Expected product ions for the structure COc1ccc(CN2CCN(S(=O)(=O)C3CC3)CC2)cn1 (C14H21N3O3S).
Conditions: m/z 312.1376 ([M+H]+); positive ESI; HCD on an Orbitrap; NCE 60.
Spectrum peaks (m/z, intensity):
53.0383; I=23 / 67.0538; I=8 / 94.0646; I=20 / 122.0595; I=100
